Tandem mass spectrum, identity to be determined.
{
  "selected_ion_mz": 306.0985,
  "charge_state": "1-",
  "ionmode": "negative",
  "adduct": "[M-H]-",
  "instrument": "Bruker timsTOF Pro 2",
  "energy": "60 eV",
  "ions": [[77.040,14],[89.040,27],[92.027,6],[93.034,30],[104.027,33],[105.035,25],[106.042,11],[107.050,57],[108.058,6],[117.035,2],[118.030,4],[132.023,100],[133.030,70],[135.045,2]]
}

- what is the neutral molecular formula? C15H17NO6
- Candidate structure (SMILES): O=C(O)CC1CN(C(=O)Cc2ccc3c(c2)OCO3)CCO1
- Name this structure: 2-{4-[2-(1,3-dioxaindan-5-yl)acetyl]morpholin-2-yl}acetic acid
